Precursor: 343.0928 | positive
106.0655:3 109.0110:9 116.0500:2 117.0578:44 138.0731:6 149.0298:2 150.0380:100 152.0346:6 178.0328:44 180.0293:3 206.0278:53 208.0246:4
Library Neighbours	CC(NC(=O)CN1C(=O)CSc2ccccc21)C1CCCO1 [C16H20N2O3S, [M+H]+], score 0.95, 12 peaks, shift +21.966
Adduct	[M+H]+
Formula	C15H16F2N2O3S
Precursor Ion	C15H17F2N2O3S+
Smiles	O=C(CN1C(=O)CSc2ccccc21)N1CC(OCC(F)F)C1
Instrument	Bruker timsTOF Pro 2
Collision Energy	20/40/60 eV combined
Ccs	173.5
